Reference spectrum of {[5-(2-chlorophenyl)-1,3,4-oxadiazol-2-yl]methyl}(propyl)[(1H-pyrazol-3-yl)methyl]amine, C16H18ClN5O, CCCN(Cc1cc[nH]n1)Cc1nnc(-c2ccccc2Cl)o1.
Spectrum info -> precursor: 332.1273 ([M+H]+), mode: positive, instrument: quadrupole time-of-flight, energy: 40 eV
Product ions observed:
- 72.081/31 = C4H10N+
- 81.045/100 = C4H5N2+
- 152.119/75 = C8H14N3+
Collision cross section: 179.8
